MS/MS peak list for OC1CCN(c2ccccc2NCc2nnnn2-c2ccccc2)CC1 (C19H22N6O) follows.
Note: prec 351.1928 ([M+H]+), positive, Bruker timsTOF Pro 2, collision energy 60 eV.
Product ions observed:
(133.0764,100) C8H9N2+
(119.0608,82) C7H7N2+
(146.0842,26) C9H10N2+
(92.0497,25) C6H6N+
(145.0764,25) C9H9N2+
(131.0608,24) C8H7N2+
(161.1080,22) C10H13N2+
(147.0915,18) C9H11N2+
(171.0915,12) C11H11N2+
(77.0387,10) C6H5+
(121.0768,9) C7H9N2+
